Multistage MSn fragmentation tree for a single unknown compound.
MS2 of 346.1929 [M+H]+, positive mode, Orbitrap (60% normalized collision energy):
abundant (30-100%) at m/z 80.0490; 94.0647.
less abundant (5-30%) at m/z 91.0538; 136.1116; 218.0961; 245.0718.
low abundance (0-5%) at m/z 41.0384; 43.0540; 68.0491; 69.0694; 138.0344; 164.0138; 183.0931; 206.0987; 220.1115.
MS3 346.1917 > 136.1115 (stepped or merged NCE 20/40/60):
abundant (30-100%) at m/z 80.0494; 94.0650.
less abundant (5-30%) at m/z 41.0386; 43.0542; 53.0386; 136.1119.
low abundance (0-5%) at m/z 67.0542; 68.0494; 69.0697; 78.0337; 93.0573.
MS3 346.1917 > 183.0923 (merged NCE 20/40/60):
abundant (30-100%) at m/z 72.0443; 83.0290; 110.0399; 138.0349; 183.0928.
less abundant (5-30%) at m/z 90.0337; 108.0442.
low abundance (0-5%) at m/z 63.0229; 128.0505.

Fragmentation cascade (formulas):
C19H25FN3O2+ -(C10H11FN2O2)-> C9H14N+
C19H25FN3O2+ -(C10H13NO)-> C9H12FN2O+
Question: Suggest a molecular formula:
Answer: C19H24FN3O2
Question: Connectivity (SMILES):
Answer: c1cccn1C(CC(C)C)C(=O)Nc1ccc(F)c(C(=O)N(C)C)c1
